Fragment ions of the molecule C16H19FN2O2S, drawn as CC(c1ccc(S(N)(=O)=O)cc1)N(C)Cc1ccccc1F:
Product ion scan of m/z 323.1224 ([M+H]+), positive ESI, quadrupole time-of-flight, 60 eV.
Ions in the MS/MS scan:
mz: 77.0393, int: 0.30; mz: 79.9808, int: 0.10 [H2NO2S+]; mz: 83.0300, int: 0.10; mz: 91.0549, int: 0.12; mz: 93.0579, int: 0.05; mz: 93.0707, int: 0.06; mz: 94.0657, int: 0.04; mz: 103.0548, int: 0.42; mz: 104.0622, int: 0.22 [C8H8+]; mz: 109.0454, int: 1.00 [C7H6F+]; mz: 120.0813, int: 0.36 [C8H10N+]; mz: 121.0659, int: 0.09
Collision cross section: 177.1
